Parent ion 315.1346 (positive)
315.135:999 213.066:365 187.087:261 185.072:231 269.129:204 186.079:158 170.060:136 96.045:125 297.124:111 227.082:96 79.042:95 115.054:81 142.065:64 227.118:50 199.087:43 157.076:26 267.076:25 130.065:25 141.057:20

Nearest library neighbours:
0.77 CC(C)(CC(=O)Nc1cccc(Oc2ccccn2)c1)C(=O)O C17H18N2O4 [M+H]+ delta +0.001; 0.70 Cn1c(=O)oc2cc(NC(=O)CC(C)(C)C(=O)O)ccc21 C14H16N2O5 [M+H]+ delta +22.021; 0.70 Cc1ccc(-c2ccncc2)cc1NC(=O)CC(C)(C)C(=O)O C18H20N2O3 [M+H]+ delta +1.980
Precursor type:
[M+H]+
Which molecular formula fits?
C17H18N2O4
Assign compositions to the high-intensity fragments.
213.066 C12H9N2O2+, 187.087 C11H11N2O+, 185.072 C11H9N2O+
Structure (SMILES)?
C(C(=O)Nc1cccc(Oc2ccncc2)c1)C(C)(C)C(=O)O
Which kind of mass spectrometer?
Bruker timsTOF Pro 2
CE:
20/40/60 eV combined
CCS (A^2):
182.5
